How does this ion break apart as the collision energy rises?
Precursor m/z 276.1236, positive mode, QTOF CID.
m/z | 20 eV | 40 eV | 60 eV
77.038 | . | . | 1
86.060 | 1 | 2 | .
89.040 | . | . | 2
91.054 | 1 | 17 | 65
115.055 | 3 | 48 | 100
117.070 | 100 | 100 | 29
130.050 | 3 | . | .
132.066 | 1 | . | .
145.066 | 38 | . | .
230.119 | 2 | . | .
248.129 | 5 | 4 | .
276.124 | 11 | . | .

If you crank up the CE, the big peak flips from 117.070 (C9H9+) to 115.055 (C9H7+).
{"adduct": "[M+H]+", "fragments": "145.066 C10H9O+, 117.070 C9H9+, 115.055 C9H7+, 91.054 C7H7+", "formula": "C15H17NO4", "name": "4-(1-phenylcyclopropanecarbonyl)morpholine-2-carboxylic acid", "smiles": "C1CC1(C(=O)N1CCOC(C(=O)O)C1)c1ccccc1"}
